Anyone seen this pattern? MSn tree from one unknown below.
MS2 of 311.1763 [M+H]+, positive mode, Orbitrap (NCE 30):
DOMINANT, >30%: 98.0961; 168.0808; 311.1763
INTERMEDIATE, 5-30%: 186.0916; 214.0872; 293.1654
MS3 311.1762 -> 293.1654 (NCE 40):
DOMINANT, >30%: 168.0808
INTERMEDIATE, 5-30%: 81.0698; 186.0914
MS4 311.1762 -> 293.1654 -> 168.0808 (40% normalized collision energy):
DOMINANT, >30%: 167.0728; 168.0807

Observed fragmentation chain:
C19H23N2O2+ -(H2O)-> C19H21N2O+ -(C7H11NO)-> C12H10N+
Question: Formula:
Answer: C19H22N2O2
Question: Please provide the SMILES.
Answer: CC1CCC(O)CN1C(=O)c1nc2ccccc2cc1C1CC1
